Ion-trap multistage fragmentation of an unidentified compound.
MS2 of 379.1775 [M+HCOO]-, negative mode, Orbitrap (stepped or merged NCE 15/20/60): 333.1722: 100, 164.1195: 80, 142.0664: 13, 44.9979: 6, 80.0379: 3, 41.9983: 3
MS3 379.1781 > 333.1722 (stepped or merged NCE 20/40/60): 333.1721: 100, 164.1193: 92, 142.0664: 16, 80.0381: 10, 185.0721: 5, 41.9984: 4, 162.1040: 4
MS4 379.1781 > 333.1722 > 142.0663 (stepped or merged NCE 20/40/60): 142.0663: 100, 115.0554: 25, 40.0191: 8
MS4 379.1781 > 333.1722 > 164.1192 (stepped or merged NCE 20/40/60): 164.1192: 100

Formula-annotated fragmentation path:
C21H23N4O3- -(CH2O2)-> C20H21N4O- -(C10H13N3O)-> C10H8N-
C21H23N4O3- -(CH2O2)-> C20H21N4O- -(C11H7NO)-> C9H14N3-
- Proposed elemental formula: C20H22N4O
- Suggested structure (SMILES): O=C(c1ccc(-c2ccccc2)[nH]1)N1CCC(Cc2ncc[nH]2)CC1
